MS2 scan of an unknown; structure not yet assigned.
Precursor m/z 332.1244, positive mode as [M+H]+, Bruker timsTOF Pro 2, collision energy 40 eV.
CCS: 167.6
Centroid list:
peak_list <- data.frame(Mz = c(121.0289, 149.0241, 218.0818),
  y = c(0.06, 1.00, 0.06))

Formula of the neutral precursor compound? C16H17N3O5. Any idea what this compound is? N-[(3S,4S)-4-[(1-methyl-1H-pyrazol-4-yl)oxy]oxolan-3-yl]-1,3-dioxaindane-4-carboxamide. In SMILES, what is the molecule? Cn1cc(OC2COCC2NC(=O)c2cccc3c2OCO3)cn1.
